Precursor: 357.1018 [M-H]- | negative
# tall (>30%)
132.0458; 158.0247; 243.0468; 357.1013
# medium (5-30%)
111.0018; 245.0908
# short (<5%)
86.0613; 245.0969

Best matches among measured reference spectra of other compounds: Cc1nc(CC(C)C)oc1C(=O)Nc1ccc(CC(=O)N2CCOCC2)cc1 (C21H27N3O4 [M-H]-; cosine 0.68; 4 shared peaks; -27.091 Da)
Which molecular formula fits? C19H19ClN2O3
In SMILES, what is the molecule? O=C(Nc1ccc(CC(=O)N2CCOCC2)cc1)c1cccc(Cl)c1
Instrument: Bruker timsTOF Pro 2
Which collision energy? 40 eV
CCS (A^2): 192.2
